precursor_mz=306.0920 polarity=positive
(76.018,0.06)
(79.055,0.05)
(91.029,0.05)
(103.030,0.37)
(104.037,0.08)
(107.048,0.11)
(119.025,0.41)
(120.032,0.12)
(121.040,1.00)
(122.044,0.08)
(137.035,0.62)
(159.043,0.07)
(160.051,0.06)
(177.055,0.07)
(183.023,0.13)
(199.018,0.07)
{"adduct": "[M+H]+", "formula": "C14H15N3O3S", "fragments": "121.040 C6H5N2O+; 119.025 C6H3N2O+; 103.030 C6H3N2+", "smiles": "CS(=O)(=O)c1cc(-c2noc(CC3C=CCC3)n2)ccn1", "instrument": "Bruker timsTOF Pro 2", "collision_energy": "60 eV"}
